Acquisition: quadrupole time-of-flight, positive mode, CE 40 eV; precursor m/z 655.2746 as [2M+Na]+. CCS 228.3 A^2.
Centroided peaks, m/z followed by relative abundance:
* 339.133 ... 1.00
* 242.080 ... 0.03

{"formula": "C17H20N2O4", "precursor_ion": "C34H40N4NaO8+", "rdbe": "9", "smiles": "C1(=O)CCCN1c1ccc(CC(=O)N2CCCC2C(=O)O)cc1"}
